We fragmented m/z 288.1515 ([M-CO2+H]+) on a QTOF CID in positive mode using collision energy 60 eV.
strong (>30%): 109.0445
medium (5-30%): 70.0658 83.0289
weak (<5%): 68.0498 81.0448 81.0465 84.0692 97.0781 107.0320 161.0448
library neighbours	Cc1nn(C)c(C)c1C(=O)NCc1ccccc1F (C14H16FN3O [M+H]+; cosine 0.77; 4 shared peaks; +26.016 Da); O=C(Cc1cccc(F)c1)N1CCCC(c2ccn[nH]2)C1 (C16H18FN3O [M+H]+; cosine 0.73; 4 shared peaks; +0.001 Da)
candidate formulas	C14H19F2N3O4 (-0.9 ppm), C17H18FN3O3 (+2.5 ppm), C15H17F4N3O (+9.9 ppm); 56 CHNOPSFCl formulas within 10 ppm
formula	C17H18FN3O3
fragments	109.0445 C7H6F+; 70.0658 C4H8N+; 68.0498 C4H6N+
smiles	O=C(Cc1cccc(F)c1)N1CCCN(C(=O)c2ccon2)CC1
